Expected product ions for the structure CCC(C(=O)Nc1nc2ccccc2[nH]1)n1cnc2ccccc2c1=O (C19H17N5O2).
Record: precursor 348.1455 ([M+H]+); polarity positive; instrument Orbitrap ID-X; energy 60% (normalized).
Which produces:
high [above 30% of base peak]: m/z 187.0865 [C11H11N2O+]
mid [5-30%]: m/z 129.0444 [C8H5N2+] 134.0710 [C7H8N3+] 147.0551 [C8H7N2O+]
low [below 5%]: m/z 41.0384 [C3H5+] 104.0491 144.0806 159.0551 [C9H7N2O+]
